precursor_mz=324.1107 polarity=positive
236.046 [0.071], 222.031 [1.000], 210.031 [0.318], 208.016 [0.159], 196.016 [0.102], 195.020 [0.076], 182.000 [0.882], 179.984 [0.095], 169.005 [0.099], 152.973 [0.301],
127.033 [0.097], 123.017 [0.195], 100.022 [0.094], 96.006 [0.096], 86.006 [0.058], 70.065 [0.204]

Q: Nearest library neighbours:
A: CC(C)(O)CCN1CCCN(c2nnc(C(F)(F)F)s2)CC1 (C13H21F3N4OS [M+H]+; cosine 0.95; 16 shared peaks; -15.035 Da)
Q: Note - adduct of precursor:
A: [M+H]+
Q: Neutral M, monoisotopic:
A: 323.1028
Q: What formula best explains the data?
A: C11H16F3N5OS
Q: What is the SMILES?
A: CNC(=O)CN1CCCN(c2nnc(C(F)(F)F)s2)CC1
Q: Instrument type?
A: Bruker timsTOF Pro 2
Q: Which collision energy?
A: 60 eV
Q: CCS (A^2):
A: 164.0
